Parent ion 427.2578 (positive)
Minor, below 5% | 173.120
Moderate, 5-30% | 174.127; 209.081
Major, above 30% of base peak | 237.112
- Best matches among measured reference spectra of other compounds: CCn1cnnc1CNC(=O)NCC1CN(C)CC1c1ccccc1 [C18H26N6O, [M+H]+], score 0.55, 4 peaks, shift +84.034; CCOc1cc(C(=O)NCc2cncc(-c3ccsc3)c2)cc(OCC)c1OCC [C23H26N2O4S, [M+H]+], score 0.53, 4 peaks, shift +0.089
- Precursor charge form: [M+H]+
- Formulas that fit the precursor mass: C17H38N4O6S (-1.6 ppm), C22H38ClF3O2 (-1.7 ppm), C25H34N2O4 (-3.1 ppm), C21H30N8O2 (+3.2 ppm), C18H34ClF3N6 (+4.6 ppm); 34 CHNOPSFCl formulas within 5 ppm
- Which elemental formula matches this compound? C25H34N2O4
- Write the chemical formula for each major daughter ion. 237.112 C13H17O4+; 209.081 C11H13O4+; 174.127 C12H16N+
- Propose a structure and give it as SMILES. CCOc1cc(C(=O)NCCc2ccc3c(c2)CCCN3C)cc(OCC)c1OCC
- MS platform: Orbitrap ID-X
- Which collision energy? NCE 30
